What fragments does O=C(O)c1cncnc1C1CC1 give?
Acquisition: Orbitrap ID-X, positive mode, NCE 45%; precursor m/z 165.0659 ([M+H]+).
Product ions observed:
mz | height
--- | ---
92.049 | 100
65.038 | 64
119.060 | 52
147.055 | 32
94.065 | 29
67.054 | 24
120.044 | 22
165.066 | 17
